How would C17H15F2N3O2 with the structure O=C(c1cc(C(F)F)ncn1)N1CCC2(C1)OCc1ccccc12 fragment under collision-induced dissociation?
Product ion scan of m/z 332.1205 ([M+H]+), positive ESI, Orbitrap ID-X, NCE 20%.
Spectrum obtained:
ms2 = [
    (129.070,15),
    (131.086,56),
    (141.070,27),
    (157.089,64),
    (159.080,100),
    (186.047,34),
    (314.110,64),
    (332.120,28)
]
